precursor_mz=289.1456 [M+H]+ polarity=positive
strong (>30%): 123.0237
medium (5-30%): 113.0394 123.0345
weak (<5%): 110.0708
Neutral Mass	288.1386
Formula	C15H17FN4O
Smiles	Cn1ccnc1N1CCN(C(=O)c2ccc(F)cc2)CC1
Instrument	Orbitrap ID-X
Collision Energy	60% (normalized)
